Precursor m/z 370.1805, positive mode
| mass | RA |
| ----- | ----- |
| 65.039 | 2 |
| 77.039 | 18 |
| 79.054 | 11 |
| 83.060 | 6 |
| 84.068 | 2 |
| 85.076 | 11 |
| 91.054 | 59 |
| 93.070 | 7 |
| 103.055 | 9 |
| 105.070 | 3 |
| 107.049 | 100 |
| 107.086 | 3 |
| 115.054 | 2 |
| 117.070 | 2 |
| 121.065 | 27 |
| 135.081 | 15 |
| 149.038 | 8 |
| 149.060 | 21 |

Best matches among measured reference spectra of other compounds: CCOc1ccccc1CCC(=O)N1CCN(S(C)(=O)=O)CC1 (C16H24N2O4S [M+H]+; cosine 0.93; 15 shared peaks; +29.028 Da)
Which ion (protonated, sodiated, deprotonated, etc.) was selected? [M+H]+
MolecularFormula: C17H27N3O4S
Ion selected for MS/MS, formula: C17H28N3O4S+
What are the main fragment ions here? 121.065 C8H9O+; 107.049 C7H7O+; 91.054 C7H7+
Compound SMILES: CCOc1ccccc1CCC(=O)N1CCN(S(=O)(=O)N(C)C)CC1
Instrument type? Bruker timsTOF Pro 2
Which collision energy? 60 eV
Collision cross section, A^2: 185.1
